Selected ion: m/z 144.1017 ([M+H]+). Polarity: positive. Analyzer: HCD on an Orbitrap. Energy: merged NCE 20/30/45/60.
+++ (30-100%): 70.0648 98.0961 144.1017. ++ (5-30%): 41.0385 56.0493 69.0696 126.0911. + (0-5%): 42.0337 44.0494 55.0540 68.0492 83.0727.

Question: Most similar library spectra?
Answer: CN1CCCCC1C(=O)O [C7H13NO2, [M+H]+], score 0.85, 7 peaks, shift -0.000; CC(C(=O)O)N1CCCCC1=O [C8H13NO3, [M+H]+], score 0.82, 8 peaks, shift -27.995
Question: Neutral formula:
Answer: C7H13NO2
Question: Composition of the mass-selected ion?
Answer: C7H14NO2+
Question: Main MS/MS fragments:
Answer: 126.0911 C7H12NO+, 98.0961 C6H12N+, 70.0648 C4H8N+, 69.0696 C5H9+, 56.0493 C3H6N+
Question: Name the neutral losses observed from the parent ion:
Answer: H2O (water) to 126.0911; CH2O2 (formic acid (or H2O + CO)) to 98.0961
Question: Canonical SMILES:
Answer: CC1(C(=O)O)CCCNC1
